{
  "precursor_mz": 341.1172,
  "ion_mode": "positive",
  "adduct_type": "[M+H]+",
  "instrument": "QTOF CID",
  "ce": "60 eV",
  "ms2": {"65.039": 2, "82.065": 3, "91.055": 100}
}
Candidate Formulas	C15H20N2O5S (+1.9 ppm), C15H20F4O2S (-6.1 ppm), C8H20F3N4O5P (-7.1 ppm); 83 CHNOPSFCl formulas within 10 ppm
Formula	C15H20N2O5S
Fragments	91.055 C7H7+
Smiles	O=C(O)CC(=O)NC1CCN(S(=O)(=O)Cc2ccccc2)CC1
